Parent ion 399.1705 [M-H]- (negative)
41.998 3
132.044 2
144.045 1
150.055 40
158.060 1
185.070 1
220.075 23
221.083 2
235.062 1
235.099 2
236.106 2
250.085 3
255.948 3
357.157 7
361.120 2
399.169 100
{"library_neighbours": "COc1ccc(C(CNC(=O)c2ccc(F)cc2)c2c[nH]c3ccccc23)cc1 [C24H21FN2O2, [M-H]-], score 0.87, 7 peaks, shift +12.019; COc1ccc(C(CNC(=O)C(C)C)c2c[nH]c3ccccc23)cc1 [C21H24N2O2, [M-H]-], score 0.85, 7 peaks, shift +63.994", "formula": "C25H24N2O3", "smiles": "COc1ccc(C(=O)NCC(c2ccc(OC)cc2)c2c[nH]c3ccccc23)cc1", "name": "N-[2-(1H-indol-3-yl)-2-(4-methoxyphenyl)ethyl]-4-methoxybenzamide", "instrument": "Orbitrap ID-X", "collision_energy": "NCE 20%"}
